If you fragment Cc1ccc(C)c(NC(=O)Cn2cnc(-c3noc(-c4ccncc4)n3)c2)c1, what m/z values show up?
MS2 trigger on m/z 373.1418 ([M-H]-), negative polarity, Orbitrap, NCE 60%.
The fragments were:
peak_mz: 41.9980 67.0296 92.0248 108.0197 118.0404 199.0617 212.0570
intensity: 100 3 7 27 2 14 10
